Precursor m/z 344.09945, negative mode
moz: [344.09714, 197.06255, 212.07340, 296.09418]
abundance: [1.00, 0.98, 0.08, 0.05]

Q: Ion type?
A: [M-H]-
Q: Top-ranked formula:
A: C15H23NO4S2
Q: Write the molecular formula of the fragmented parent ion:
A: C15H22NO4S2-
Q: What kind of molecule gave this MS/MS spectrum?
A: Amino acids, peptides, and analogues
Q: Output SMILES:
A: CSCCC(NS(=O)(=O)c1ccc(C(C)(C)C)cc1)C(=O)O
Q: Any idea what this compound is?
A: ((4-(tert-butyl)phenyl)sulfonyl)methionine
Q: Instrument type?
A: Orbitrap ID-X
Q: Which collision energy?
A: NCE 20
